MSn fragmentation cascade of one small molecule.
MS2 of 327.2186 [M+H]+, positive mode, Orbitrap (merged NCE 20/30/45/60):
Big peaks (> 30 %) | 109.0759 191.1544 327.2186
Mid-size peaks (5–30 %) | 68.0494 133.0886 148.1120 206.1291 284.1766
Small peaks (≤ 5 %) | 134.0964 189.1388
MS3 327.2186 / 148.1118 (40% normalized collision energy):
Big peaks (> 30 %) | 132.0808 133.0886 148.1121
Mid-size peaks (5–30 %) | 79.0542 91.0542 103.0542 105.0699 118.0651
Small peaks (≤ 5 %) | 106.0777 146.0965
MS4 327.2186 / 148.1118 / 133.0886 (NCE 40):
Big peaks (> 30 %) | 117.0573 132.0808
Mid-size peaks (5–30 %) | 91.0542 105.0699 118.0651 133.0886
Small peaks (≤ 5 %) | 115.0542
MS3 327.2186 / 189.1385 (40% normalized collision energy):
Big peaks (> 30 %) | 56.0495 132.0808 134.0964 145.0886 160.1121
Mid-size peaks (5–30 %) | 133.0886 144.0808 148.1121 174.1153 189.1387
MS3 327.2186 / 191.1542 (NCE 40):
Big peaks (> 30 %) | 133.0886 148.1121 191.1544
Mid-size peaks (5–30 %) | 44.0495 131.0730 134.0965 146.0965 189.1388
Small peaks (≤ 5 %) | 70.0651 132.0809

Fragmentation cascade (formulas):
C19H27N4O+, minus C9H13N3O gives C10H14N+, minus CH3 gives C9H11N+
C19H27N4O+, minus C7H10N2O gives C12H17N2+
C19H27N4O+, minus C7H8N2O gives C12H19N2+
What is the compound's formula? C19H26N4O
Enter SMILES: Cc1cccc(N2CCN(C(=O)Cc3c(C)n[nH]c3C)CC2)c1C
